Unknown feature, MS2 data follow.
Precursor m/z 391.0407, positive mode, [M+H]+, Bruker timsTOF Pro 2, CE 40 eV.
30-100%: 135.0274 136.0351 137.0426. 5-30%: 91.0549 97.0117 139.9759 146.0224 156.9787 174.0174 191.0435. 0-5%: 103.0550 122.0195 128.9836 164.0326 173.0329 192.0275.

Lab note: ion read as [M+H]+, so M = 391.0407 - 1.0073 = 390.0334 Da.
formula_candidates=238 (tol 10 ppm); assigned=C15H13F3N2O3S2; error=+3.7 ppm; rdbe=9
Key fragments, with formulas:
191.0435 C7H6F3N2O+, loss of C8H8O2S2
146.0224 C6H3F3N+, loss of C9H11NO3S2
These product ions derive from CC1CC(NC(=O)c2ccc(C(F)(F)F)cn2)c2ccsc2S1(=O)=O, molecular formula C15H13F3N2O3S2.
